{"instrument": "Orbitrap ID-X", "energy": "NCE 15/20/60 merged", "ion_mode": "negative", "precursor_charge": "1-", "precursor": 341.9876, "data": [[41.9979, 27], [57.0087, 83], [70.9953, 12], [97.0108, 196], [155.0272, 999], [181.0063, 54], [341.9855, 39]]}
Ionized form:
[M-H]-
Candidate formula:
C13H11Cl2N3O2S
Structure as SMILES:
c1cc(Cl)c(Cl)cc1NC(=O)NNC(=O)c1sccc1C
